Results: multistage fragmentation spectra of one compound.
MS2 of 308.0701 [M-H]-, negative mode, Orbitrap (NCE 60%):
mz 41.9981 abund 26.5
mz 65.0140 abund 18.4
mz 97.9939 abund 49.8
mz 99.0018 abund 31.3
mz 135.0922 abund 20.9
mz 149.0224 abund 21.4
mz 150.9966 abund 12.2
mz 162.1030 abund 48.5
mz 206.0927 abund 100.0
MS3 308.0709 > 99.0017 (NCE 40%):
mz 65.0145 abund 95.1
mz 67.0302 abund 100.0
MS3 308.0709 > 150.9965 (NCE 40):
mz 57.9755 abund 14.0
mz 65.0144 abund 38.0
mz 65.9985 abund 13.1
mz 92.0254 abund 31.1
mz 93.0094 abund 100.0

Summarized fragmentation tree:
C13H14N3O4S- -(C7H11NO3)-> C6H3N2OS-
1. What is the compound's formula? C13H15N3O4S
2. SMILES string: CC(C)CC(NC(=O)c1cnc2sccn2c1=O)C(=O)O
